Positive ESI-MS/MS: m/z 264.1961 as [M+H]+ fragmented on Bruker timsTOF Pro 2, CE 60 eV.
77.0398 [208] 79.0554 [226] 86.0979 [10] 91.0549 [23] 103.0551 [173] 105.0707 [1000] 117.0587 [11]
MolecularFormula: C16H25NO2
Top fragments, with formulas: 105.0707 C8H9+, 103.0551 C8H7+, 79.0554 C6H7+, 77.0398 C6H5+
Elucidated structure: CC(C)(C)C(CCO)NC(=O)Cc1ccccc1C
